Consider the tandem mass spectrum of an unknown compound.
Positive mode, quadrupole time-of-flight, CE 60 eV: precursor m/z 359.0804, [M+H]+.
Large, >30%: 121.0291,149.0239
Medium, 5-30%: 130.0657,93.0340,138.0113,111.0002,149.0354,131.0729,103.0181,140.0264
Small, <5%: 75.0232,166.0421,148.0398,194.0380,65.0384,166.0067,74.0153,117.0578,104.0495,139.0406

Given [M+H]+, one obtains M = 359.0804 - 1.0073 = 358.0731 Da.
formula_candidates=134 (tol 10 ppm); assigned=C18H15ClN2O4; error=+3.0 ppm; rdbe=12
Explaining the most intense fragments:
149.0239 C8H5O3+, loss of C10H11ClN2O
138.0113 C7H5ClN+, loss of C11H11NO4
131.0729 C9H9N+, loss of C9H7ClNO4
130.0657 C9H8N+, loss of C9H8ClNO4
121.0291 C7H5O2+, loss of C11H11ClN2O2
111.0002 C6H4Cl+, loss of C12H12N2O4
93.0340 C6H5O+, loss of C12H11ClN2O3
Final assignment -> 3-{[1-(3-chlorophenyl)-2-oxopyrrolidin-3-yl]carbamoyl}benzoic acid, C18H15ClN2O4, O=C(O)c1cccc(C(=O)NC2CCN(c3cccc(Cl)c3)C2=O)c1
